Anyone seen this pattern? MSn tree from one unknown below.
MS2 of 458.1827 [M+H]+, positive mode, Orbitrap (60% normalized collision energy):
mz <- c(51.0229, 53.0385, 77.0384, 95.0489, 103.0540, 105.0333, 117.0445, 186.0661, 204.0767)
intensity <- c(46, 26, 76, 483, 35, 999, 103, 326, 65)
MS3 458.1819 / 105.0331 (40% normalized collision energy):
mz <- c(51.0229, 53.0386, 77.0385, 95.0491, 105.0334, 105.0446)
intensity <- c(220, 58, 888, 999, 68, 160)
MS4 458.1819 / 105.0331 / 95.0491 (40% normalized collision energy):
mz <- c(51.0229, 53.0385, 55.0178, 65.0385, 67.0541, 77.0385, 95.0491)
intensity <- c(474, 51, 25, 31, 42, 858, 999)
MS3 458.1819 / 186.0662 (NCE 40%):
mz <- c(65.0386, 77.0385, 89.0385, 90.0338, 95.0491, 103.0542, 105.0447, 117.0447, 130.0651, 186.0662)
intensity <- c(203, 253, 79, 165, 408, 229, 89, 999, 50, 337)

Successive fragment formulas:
C25H24N5O4+, minus C18H19N5O3 gives C7H5O+
C25H24N5O4+, minus C15H16N2O3 gives C10H8N3O+
Which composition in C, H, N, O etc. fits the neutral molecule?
C25H23N5O4
Propose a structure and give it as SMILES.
COc1cc(NC(=O)c2nn(-c3ccccc3)nc2C)c(OC)cc1NC(=O)c1ccccc1
